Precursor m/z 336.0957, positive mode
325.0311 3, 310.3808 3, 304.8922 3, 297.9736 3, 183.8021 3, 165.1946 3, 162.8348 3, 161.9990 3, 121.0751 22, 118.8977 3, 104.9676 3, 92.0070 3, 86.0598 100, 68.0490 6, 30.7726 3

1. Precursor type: [M+Na]+
2. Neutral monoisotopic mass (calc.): 313.1063
3. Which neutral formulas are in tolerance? C16H15N3O4 (+0.7 ppm), C11H18F3N3O2S (-2.2 ppm), C14H20NO5P (-4.6 ppm), C7H14F3N9S (+6.3 ppm), C19H17ClFN (+10.0 ppm); 46 CHNOPSFCl formulas within 10 ppm
4. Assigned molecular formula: C16H15N3O4
5. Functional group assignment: amide, alcohol, benzene ring, pyrrolidine, furan
6. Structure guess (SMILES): CC(=O)N1CC(O)CC1c1nc(-c2cc3ccccc3o2)no1
7. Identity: 1-[(2R,4R)-2-[3-(1-benzofuran-2-yl)-1,2,4-oxadiazol-5-yl]-4-hydroxypyrrolidin-1-yl]ethan-1-one
8. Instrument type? Bruker timsTOF Pro 2
9. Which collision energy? 60 eV
10. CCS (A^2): 237.4
